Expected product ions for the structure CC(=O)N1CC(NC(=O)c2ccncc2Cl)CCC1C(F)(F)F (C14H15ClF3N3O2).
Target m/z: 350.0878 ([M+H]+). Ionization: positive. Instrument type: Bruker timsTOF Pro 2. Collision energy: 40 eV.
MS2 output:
- 98.0216 2
- 124.0369 2
- 132.0622 5
- 139.9900 7
- 152.0684 100
- 157.0165 9
- 308.0774 3
Collision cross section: 172.6
